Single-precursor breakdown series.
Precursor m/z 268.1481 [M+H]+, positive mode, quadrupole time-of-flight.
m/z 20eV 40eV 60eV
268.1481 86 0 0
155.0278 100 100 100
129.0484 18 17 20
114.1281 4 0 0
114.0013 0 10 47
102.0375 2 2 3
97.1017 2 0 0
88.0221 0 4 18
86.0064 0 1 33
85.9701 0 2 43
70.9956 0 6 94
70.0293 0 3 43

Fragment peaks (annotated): 155.0278 C6H7N2OS+; 129.0484 C5H9N2S+. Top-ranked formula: C13H21N3OS. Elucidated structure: Cc1nc(C)c(NC(=O)NCC2(C)CCCC2)s1.
